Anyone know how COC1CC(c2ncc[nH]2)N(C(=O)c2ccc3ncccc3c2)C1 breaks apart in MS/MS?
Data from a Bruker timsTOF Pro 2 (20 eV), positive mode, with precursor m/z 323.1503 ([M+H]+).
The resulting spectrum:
peak_mz rel_int
95.0606 23
119.0608 1000
156.0448 257
224.0825 38
229.0976 140
291.1245 31
323.1508 923
